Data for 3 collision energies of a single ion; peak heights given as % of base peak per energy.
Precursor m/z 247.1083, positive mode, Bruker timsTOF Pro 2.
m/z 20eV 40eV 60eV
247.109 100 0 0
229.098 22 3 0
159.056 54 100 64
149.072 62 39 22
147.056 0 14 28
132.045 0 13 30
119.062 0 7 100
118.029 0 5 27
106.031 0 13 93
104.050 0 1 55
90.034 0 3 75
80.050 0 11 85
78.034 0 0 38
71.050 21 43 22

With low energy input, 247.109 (C13H15N2O3+) is the prominent product ion; with high energy input, 119.062 (C7H7N2+) is.
{"adduct": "[M+H]+", "fragments": "229.098 C13H13N2O2+, 159.056 C9H7N2O+, 149.072 C8H9N2O+, 147.056 C8H7N2O+, 132.045 C8H6NO+, 119.062 C7H7N2+, 118.029 C7H4NO+, 104.050 C7H6N+", "formula": "C13H14N2O3", "name": "(2R)-N-(2-methyl-1,3-benzoxazol-4-yl)oxolane-2-carboxamide", "smiles": "Cc1nc2c(NC(=O)C3CCCO3)cccc2o1"}
